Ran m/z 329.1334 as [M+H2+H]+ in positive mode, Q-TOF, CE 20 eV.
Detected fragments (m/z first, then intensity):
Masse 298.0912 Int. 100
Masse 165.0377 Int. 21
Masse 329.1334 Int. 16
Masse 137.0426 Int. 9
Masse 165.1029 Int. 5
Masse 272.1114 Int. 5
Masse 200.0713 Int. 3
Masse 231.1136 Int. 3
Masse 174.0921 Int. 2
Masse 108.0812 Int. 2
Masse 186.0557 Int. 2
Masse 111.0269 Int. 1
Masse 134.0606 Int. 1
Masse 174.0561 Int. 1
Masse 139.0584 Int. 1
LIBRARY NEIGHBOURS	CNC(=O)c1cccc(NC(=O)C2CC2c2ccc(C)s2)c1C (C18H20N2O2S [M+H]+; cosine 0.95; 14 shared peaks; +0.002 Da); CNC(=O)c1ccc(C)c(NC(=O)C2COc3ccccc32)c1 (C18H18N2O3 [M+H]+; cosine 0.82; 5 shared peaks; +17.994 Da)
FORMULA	C13H13F3N6O
FRAGMENTS	298.0912 C12H11F3N5O+, 272.1114 C11H13F3N5+
GROUPS	amide; nitrile; pyridine; trifluoromethyl
SMILES	Cn1nnc2cc(C(=O)N(CCC#N)CCC(F)(F)F)cnc21
